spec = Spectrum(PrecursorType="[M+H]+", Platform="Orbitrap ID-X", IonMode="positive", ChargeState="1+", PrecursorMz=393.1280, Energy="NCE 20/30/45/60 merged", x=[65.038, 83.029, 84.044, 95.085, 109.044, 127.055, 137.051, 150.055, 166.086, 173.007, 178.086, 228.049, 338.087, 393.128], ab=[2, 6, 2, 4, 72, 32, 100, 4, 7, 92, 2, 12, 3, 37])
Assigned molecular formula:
C19H21FN2O4S
Functional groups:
sulfonamide; benzene ring; pyridine; aryl fluoride
Proposed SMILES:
O=c1cc(OC2CN(S(=O)(=O)c3ccc(F)c(C)c3)C2)cc(C)n1C1CC1
